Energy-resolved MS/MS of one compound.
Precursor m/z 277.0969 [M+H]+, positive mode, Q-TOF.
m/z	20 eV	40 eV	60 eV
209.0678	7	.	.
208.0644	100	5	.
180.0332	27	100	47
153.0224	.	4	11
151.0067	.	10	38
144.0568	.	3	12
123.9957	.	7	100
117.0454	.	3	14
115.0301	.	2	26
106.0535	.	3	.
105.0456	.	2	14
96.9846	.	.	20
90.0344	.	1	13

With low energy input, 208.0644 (C10H11ClN3+) is the prominent product ion; with high energy input, 123.9957 (C6H3ClN+) is.
fragments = 208.0644 C10H11ClN3+; 180.0332 C8H7ClN3+; 153.0224 C7H6ClN2+; 151.0067 C7H4ClN2+; 123.9957 C6H3ClN+; 117.0454 C7H5N2+; 105.0456 C6H5N2+; 90.0344 C6H4N+
formula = C12H13ClN6
smiles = Cc1nc(NCCCn2ccnn2)c(Cl)cc1C#N
